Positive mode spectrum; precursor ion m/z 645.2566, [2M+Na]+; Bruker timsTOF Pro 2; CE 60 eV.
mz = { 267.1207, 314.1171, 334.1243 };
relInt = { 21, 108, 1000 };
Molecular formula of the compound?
C16H19F2NO3
